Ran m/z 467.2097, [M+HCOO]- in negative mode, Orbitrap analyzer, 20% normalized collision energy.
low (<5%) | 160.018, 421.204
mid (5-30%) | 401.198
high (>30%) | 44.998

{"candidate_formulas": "C24H35FOS2 (+0.4 ppm), C24H27FN4O2 (-0.7 ppm), C18H35ClN4O3S (-0.8 ppm), C16H29ClF2N8O (-1.4 ppm), C17H27FN10S (-2.4 ppm); 51 CHNOPSFCl formulas within 5 ppm", "formula": "C24H27FN4O2", "rdbe": "13", "smiles": "OCC1(F)CCN(CC(=O)NCc2cn(Cc3ccccc3)nc2-c2ccccc2)C1"}
